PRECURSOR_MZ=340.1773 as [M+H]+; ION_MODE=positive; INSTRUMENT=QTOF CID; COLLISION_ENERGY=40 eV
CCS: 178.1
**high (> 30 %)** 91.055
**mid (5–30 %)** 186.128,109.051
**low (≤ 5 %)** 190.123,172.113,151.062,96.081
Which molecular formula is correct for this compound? C18H21N5O2
What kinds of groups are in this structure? alcohol; tertiary amine; benzene ring; piperidine; imidazole
Give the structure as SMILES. OC1(Cc2nc(-c3ncc[nH]3)no2)CCCN(Cc2ccccc2)C1
Name: 1-benzyl-3-{[3-(1H-imidazol-2-yl)-1,2,4-oxadiazol-5-yl]methyl}piperidin-3-ol
